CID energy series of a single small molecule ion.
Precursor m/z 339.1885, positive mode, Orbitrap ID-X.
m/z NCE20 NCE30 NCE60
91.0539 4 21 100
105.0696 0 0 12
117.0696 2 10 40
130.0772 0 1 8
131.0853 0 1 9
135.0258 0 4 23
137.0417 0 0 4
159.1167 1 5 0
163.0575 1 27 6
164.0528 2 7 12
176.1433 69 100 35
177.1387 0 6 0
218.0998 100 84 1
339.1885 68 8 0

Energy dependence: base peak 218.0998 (C13H16NS+) at low CE -> 91.0539 (C7H7+) at high CE.
ADDUCT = [M+H]+
FORMULA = C21H26N2S
SMILES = Cc1cc(C)cc(NC(=S)N2CCC(Cc3ccccc3)CC2)c1
